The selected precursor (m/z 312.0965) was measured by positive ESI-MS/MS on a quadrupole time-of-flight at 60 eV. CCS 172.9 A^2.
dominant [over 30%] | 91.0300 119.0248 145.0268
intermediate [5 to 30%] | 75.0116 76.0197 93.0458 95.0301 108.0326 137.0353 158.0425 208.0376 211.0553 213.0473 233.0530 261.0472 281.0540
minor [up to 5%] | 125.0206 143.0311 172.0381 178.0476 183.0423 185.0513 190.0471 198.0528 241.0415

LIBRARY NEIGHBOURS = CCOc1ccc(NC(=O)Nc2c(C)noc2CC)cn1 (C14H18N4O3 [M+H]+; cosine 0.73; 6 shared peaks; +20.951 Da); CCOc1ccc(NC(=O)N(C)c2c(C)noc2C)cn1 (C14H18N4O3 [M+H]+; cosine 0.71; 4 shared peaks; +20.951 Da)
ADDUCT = [M+H]+
CANDIDATE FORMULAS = C15H16F2NO2P (+1.8 ppm), C14H12F3N3O2 (+3.4 ppm), C12H9N9O2 (+4.2 ppm), C11H16ClF6N (+5.4 ppm), C9H13ClF3N7 (+6.2 ppm); 52 CHNOPSFCl formulas within 10 ppm
FORMULA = C14H12F3N3O2
PRECURSOR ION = C14H13F3N3O2+
FRAGMENTS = 281.0540 C13H8F3N2O2+; 261.0472 C13H7F2N2O2+; 208.0376 C11H5F3N+; 145.0268 C7H4F3+; 137.0353 C6H5N2O2+
SMILES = CNC(=O)Nc1ccc(Oc2ccc(C(F)(F)F)cc2)nc1
